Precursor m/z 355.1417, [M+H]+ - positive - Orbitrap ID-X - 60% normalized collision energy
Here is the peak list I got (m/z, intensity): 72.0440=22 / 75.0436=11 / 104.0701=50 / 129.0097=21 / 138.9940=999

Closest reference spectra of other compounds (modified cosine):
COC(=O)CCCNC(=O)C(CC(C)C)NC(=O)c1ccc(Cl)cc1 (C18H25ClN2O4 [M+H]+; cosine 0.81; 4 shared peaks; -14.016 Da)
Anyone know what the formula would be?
C17H23ClN2O4
The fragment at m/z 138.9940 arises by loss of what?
C10H20N2O3
Anyone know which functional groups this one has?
ester, amide, methoxy, benzene ring, aryl chloride
2D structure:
COC(=O)CCNC(=O)C(CC(C)C)NC(=O)c1ccc(Cl)cc1
